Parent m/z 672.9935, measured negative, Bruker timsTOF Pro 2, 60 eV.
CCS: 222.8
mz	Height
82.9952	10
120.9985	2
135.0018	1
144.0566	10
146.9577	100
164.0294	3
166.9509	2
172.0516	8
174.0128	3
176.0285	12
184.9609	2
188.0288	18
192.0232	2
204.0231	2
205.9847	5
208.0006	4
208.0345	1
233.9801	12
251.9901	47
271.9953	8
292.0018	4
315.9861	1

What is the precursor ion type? [2M-H]-
Formula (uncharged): C10H9F2N3O4S2
Product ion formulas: 146.9577 C4H3O2S2-
What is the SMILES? c1(C)[nH]nc(C(F)F)c1NS(=O)(=O)c1csc(C(=O)O)c1
